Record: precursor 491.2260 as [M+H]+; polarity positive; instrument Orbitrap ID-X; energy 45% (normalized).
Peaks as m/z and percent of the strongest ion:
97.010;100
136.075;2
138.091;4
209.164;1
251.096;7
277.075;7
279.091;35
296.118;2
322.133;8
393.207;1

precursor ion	C23H35N6O2S2+
fragments	322.133 C14H20N5O2S+; 279.091 C12H15N4O2S+; 277.075 C12H13N4O2S+; 251.096 C11H15N4OS+; 138.091 C8H12NO+; 97.010 C5H5S+
formula	C23H34N6O2S2
groups	amide, lactam, tertiary amine, aniline nitrogen, piperidine, thiophene
smiles	C1C(C(=O)NCCN(CCCC)Cc2cccs2)CCCN1c1nnc(N2CCCC2=O)s1
